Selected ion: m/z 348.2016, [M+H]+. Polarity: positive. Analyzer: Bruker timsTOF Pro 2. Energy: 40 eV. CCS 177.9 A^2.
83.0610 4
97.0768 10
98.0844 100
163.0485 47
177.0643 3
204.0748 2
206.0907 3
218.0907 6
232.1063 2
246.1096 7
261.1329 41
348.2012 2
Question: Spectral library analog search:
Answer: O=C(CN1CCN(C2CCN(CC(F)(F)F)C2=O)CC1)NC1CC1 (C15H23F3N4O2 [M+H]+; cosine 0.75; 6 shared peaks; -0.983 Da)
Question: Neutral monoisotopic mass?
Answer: 347.1933
Question: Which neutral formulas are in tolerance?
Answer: C15H24F3N5O (+3.0 ppm), C15H27F2N5S (-3.5 ppm), C17H25N5O3 (-4.1 ppm), C16H30ClN3O3 (-9.3 ppm); 24 CHNOPSFCl formulas within 10 ppm
Question: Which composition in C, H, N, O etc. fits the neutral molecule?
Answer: C15H24F3N5O
Question: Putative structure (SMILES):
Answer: CCCNC(=O)CN1CCN(Cc2ccn(CC(F)(F)F)n2)CC1
